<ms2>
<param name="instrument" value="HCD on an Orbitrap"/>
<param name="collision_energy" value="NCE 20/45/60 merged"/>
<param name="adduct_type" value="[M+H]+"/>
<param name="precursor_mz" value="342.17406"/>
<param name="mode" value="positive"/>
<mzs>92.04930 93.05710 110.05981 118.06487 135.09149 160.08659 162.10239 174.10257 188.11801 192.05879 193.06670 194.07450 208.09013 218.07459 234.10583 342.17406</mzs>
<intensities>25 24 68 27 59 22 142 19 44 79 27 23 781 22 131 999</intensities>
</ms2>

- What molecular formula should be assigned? C18H23N5S
- Which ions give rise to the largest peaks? 234.10583 C12H16N3S+, 208.09013 C10H14N3S+, 192.05879 C9H10N3S+, 162.10239 C9H12N3+, 135.09149 C8H11N2+
- Can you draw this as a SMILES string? CSc1nc(C2CC2)cc(N2CCN(Cc3ccccn3)CC2)n1
